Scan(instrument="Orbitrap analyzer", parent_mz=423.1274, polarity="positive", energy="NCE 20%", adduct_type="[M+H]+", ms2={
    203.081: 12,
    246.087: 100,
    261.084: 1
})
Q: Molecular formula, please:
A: C19H17F3N4O4
Q: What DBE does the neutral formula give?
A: 12
Q: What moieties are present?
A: urea; benzene ring; furan; trifluoromethyl
Q: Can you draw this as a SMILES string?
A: O=C(NCCCn1nc(-c2ccco2)ccc1=O)Nc1ccc(OC(F)(F)F)cc1
